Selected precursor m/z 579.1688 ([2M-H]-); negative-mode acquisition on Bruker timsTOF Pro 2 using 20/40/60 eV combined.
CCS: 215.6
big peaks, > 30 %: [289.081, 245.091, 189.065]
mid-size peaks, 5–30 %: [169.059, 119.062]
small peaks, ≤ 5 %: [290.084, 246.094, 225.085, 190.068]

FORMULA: C12H13F3N2O3
SMILES: CC(C(=O)O)C(=O)Nc1cccc(NCC(F)(F)F)c1
